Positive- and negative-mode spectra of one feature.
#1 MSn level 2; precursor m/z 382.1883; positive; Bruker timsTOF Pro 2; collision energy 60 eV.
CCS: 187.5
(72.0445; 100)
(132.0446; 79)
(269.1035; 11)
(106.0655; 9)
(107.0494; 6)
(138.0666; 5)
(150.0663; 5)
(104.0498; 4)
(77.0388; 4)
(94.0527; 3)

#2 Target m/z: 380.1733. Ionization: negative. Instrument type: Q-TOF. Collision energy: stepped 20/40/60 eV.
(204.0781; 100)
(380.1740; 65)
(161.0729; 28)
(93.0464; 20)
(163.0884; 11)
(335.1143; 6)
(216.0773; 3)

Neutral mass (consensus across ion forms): 381.1810 from 382.1883 as [M+H]+; 381.1806 from 380.1733 as [M-H]-
Formula	C20H23N5O3
Fragments	from the [M+H]+ precursor, 269.1035 C14H13N4O2+, 138.0666 C6H8N3O+, 132.0446 C8H6NO+, 106.0655 C7H8N+, 72.0445 C3H6NO+
Smiles	CN(C)C(=O)Nc1ccc(CNC(=O)c2ccnc(NC(=O)C3CC3)c2)cc1
